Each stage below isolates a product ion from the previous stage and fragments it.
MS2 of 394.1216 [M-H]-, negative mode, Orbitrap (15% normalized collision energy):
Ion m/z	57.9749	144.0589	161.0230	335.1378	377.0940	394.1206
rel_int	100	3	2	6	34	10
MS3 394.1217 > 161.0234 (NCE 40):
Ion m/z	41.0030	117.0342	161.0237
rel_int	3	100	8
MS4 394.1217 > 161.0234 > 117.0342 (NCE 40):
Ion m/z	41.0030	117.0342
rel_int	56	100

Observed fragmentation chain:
C21H20N3O3S- -(C12H15N3S)-> C9H5O3- -(CO2)-> C8H5O-
What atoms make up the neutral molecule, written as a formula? C21H21N3O3S
Structure, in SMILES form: CCC(CC(c1ccccc1)c1c(O)c2ccccc2oc1=O)=NNC(N)=S
